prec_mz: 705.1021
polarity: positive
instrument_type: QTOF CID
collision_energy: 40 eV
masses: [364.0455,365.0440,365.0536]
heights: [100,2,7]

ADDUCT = [2M+Na]+
FORMULA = C15H16FNO3S2
